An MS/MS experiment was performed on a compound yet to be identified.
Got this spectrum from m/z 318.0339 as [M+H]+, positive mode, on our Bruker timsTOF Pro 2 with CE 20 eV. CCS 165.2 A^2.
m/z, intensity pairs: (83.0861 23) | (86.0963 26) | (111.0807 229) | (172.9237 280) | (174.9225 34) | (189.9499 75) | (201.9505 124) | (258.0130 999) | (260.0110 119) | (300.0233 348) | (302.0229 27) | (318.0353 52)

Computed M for [M+H]+: 318.0339 - 1.0073 = 317.0266
The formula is C12H16BrNO4 (+1.1 ppm, RDBE 5).
Identify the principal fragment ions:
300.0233 C12H15BrNO3+, loss of water (H2O)
258.0130 C10H13BrNO2+, loss of acetic acid (C2H4O2)
201.9505 C6H5BrNO2+, loss of C6H12O2
189.9499 C5H5BrNO2+, loss of C7H12O2
172.9237 C5H2BrO2+, loss of C7H15NO2
111.0807 C7H11O+, loss of C5H6BrNO3
Product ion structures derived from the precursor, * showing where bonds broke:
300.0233 *C(=O)CC(CC(C)C)NC(=O)c1coc(Br)c1
258.0130 *C(CC(C)C)NC(=O)c1coc(Br)c1
201.9505 *C(*)NC(=O)c1coc(Br)c1
189.9499 *NC(=O)c1coc(Br)c1
The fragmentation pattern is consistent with c1(C(=O)NC(CC(=O)O)CC(C)C)coc(Br)c1, formula C12H16BrNO4.
